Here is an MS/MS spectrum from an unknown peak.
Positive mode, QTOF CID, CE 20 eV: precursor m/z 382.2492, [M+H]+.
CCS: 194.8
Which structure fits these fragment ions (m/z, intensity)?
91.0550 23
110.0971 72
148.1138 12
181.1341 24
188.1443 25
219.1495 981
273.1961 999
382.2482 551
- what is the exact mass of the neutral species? 381.2416
- Calculated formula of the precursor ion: C23H32N3O2+
- Identify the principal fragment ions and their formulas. 273.1961 C17H25N2O+, 219.1495 C13H19N2O+, 110.0971 C7H12N+
- The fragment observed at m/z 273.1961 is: C17H25N2O+
- To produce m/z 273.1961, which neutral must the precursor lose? C6H7NO
- Marker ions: 91.0550 = benzyl/tropylium
- Determine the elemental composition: C23H31N3O2
- In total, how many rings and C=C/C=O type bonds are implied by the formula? 10
- Functional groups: amide; tertiary amine; benzene ring; pyridine; piperidine
- Which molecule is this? N-benzyl-N-ethyl-2-{4-[(3-methylpyridin-4-yl)oxy]piperidin-1-yl}propanamide
- Annotated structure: CCN(Cc1ccccc1)C(=O)C(C)N1CCC(Oc2ccncc2C)CC1
